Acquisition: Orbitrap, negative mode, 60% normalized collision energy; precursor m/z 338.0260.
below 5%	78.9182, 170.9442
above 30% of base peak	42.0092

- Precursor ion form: [M-H]-
- Which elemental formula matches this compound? C12H14BrN5O2
- The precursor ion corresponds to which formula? C12H13BrN5O2-
- Which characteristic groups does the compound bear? amide, benzene ring, aryl bromide
- 2D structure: CCCn1nnnc1NC(=O)COc1ccc(Br)cc1
